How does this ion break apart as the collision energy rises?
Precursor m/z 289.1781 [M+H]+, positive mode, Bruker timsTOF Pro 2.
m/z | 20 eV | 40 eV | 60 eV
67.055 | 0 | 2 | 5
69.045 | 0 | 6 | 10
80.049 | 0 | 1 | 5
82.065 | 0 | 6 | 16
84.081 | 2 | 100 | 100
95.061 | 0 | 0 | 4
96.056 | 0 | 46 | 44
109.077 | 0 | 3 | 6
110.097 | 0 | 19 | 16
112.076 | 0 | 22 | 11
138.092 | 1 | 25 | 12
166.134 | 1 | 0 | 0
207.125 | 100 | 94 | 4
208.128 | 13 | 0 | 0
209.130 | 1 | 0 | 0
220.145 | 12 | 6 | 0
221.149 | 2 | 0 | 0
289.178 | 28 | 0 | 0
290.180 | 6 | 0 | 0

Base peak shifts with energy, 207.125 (C10H15N4O+) first, then 84.081 (C5H10N+) at the top of the ramp.
{"fragments": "220.145 C12H18N3O+; 207.125 C10H15N4O+; 138.092 C8H12NO+; 112.076 C6H10NO+; 110.097 C7H12N+; 96.056 C4H6N3+; 84.081 C5H10N+; 82.065 C5H8N+", "formula": "C14H20N6O", "smiles": "N1(C(=O)C(C)n2cncn2)CCCC1Cn1cc(C)cn1"}
